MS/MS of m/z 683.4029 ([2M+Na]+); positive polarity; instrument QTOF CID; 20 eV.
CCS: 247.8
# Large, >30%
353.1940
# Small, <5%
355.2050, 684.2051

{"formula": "C18H26N4O2", "fragments": "353.1940 C18H26N4NaO2+"}
